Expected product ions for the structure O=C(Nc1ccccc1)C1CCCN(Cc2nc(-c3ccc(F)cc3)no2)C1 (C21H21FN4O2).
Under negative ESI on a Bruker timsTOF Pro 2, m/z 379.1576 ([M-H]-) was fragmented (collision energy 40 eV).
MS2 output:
83.051:15 <C5H7O->
92.051:100
119.063:6
188.129:8
203.119:60 <C12H15N2O->
215.118:17 <C13H15N2O->
215.123:8
215.130:5 <C12H15N4->
CCS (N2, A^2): 200.9
